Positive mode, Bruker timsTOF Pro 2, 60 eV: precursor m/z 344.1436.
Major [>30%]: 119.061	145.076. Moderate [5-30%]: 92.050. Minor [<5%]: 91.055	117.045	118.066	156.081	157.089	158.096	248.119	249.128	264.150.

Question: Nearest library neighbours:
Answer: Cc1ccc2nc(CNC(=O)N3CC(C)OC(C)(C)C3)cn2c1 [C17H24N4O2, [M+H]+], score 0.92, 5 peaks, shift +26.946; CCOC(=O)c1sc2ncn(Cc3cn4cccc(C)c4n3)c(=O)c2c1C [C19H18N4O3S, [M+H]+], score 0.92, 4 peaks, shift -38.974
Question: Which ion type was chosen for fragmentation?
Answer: [M+H]+
Question: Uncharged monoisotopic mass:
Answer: 343.1354
Question: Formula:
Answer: C18H21N3O2S
Question: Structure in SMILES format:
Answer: Cc1ccc2nc(CNc3cccc(CS(C)(=O)=O)c3C)cn2c1
Question: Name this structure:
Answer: 3-(methanesulfonylmethyl)-2-methyl-N-({6-methylimidazo[1,2-a]pyridin-2-yl}methyl)aniline
